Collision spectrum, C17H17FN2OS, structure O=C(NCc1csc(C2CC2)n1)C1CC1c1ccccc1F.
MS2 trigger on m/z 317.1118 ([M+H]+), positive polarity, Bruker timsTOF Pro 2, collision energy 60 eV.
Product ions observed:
{68.050, 4%}|{70.995, 23%}|{75.023, 2%}|{83.029, 3%}|{89.039, 3%}|{99.023, 6%}|{109.045, 44%}|{115.055, 66%}|{125.039, 40%}|{133.045, 33%}|{135.061, 25%}|{138.038, 14%}|{145.045, 100%}|{162.048, 5%}|{163.055, 3%}|{173.052, 4%}
